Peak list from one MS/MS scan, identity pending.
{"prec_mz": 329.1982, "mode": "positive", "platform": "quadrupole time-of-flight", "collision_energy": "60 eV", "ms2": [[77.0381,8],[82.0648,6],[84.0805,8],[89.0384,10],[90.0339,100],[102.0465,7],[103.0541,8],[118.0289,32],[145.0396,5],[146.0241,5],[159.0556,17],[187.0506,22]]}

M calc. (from [M+H]+): 329.1982 - 1.0073 = 328.1909 Da
Mass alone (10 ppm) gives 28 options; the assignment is C18H24N4O2, error +3.0 ppm, RDBE 9.
Formulas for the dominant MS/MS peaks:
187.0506 C10H7N2O2+, loss of C8H18N2
159.0556 C9H7N2O+, loss of C9H18N2O
89.0384 C7H5+, loss of C11H20N4O2
84.0805 C5H10N+, loss of C13H15N3O2
77.0381 C6H5+, loss of C12H20N4O2; phenyl
Taken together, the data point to CCCN(C(=O)c1ccc(-c2nnc(C)o2)cc1)C1CCN(C)C1 (C18H24N4O2).
